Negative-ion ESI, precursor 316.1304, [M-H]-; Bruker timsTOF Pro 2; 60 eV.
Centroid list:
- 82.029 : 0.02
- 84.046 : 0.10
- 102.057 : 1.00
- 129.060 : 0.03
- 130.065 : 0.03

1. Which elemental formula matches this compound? C16H19N3O4
2. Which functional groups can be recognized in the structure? carboxylic acid, urea, benzene ring, pyridine
3. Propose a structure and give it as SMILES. Cn1c(=O)c(CNC(=O)NCCCC(=O)O)cc2ccccc21
